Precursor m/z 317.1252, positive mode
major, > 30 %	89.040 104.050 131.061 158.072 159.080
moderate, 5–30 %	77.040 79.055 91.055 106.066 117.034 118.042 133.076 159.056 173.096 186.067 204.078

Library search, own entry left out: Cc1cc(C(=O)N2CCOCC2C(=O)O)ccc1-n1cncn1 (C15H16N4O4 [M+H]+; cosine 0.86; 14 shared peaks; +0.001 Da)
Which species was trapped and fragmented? [M+H]+
Proposed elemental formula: C15H16N4O4
Which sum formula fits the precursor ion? C15H17N4O4+
Assign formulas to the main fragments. 158.072 C9H8N3+; 104.050 C7H6N+; 89.040 C7H5+
Structurally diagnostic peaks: 77.040 = phenyl
Sum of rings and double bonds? 10
Proposed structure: Cc1cc(-n2cncn2)ccc1C(=O)N1CCOCC1C(=O)O
Name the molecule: 4-[2-methyl-4-(1H-1,2,4-triazol-1-yl)benzoyl]morpholine-3-carboxylic acid
Which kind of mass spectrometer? Bruker timsTOF Pro 2
Collision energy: 60 eV
Collision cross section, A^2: 183.0
